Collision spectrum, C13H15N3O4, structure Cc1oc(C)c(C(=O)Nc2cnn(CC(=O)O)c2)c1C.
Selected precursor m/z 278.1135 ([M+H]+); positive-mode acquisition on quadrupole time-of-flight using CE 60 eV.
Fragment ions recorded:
data = [(137.0606, 76, "C8H9O2+"), (132.0702, 9), (109.0657, 63, "C7H9O+"), (95.0499, 70, "C6H7O+"), (81.0711, 16, "C6H9+"), (79.0553, 34, "C6H7+"), (77.0393, 13, "C6H5+"), (67.0552, 100, "C5H7+")]
Collision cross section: 165.1
